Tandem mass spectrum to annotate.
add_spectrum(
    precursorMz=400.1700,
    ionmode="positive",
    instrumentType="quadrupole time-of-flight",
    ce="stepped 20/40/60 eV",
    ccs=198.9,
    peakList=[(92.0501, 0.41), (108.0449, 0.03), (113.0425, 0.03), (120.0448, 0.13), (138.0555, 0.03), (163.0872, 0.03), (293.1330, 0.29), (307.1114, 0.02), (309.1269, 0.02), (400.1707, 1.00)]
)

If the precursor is [M+H]+, then M = 400.1700 - 1.0073 = 399.1627 Da.
Formula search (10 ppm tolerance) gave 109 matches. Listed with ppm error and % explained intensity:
C16H20F3N7O2 -0.8 ppm, 100%
C14H25N9OS2 +0.9 ppm, 100%
C21H25N3O3S +2.7 ppm, 100%
C13H21N9O6 +3.1 ppm, 100%
Tie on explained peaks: C21H25N3O3S vs C13H21N9O6. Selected C21H25N3O3S at +2.7 ppm, RDBE 11.
Can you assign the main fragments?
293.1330 C15H21N2O2S+, loss of C6H5NO
138.0555 C7H8NO2+, loss of C14H18N2OS
120.0448 C7H6NO+, loss of C14H20N2O2S
108.0449 C6H6NO+, loss of C15H20N2O2S
92.0501 C6H6N+, loss of C15H20N2O3S
Verdict: Cc1ccc(C(=O)N2CCOC3(CCS(=O)(=Nc4ccccc4)CC3)C2)cn1 (formula C21H25N3O3S).
